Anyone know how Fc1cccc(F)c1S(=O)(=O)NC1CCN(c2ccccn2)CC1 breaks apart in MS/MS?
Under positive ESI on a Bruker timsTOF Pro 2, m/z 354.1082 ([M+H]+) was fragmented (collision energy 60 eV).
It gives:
  78.034 = 52
  80.050 = 6
  107.061 = 100
  116.050 = 6
  117.057 = 4
  119.061 = 9
  121.077 = 4
  132.069 = 6
  133.077 = 35
  145.077 = 8
  159.093 = 6
  161.108 = 3
